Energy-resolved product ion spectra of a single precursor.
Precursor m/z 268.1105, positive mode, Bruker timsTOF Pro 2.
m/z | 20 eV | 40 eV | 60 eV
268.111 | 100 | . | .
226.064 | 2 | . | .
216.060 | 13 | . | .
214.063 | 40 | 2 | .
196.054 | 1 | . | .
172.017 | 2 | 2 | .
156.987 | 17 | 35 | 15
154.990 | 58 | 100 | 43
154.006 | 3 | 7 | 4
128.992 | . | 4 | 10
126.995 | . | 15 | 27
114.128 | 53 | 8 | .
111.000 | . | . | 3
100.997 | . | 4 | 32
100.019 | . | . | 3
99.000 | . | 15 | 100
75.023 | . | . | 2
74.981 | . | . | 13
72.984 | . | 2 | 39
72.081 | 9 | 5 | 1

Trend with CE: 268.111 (C14H19ClNO2+) dominant early, 99.000 (C5H4Cl+) dominant late.
Adduct: [M+H]+
Formula: C14H18ClNO2
Smiles: CCCN(CC1CC1)C(=O)c1ccc(Cl)cc1O
